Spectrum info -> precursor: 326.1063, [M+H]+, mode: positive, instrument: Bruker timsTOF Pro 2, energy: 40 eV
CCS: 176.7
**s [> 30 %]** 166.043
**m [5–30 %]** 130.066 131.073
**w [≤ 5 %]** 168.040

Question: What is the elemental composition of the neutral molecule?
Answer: C18H16ClN3O
Question: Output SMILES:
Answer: Cn1c(CN2CCc3c(Cl)cccc32)nc2ccccc2c1=O
Question: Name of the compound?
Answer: 2-[(4-chloro-2,3-dihydro-1H-indol-1-yl)methyl]-3-methyl-3,4-dihydroquinazolin-4-one
